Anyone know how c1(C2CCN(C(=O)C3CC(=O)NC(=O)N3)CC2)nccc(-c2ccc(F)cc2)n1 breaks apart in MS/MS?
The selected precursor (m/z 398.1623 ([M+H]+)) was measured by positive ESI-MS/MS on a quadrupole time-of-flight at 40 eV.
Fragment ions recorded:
# S, above 30% of base peak
241.1138, 338.1303
# M, 5-30%
110.0240, 256.1246, 258.1403, 310.1356
# W, below 5%
212.0748, 213.0824
CCS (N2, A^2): 193.1
